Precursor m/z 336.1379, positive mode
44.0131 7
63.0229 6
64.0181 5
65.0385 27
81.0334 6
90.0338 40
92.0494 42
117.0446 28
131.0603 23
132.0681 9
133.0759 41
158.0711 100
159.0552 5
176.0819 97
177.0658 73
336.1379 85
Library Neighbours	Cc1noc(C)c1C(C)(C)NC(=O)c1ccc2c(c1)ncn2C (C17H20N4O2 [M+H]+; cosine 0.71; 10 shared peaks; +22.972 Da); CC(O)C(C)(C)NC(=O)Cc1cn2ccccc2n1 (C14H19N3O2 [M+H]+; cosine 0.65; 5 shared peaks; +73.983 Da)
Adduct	[M+H]+
Candidate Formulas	C8H23ClFN7O2S (-0.1 ppm), C16H21N3O3S (+0.8 ppm), C14H23FNO5P (+2.5 ppm), C21H18FNO2 (-4.6 ppm), C11H21F4N3O2S (+4.7 ppm); 31 CHNOPSFCl formulas within 5 ppm
Formula	C16H21N3O3S
Fragments	176.0819 C9H10N3O+, 158.0711 C9H8N3+, 133.0759 C8H9N2+, 131.0603 C8H7N2+, 117.0446 C7H5N2+
Smiles	Cn1cnc2cc(C(=O)NS(=O)(=O)CC3CCCCC3)ccc21
Instrument	Orbitrap ID-X, MSn scans merged into one pseudo-MS2
Collision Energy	NCE 20/40/45/60 merged
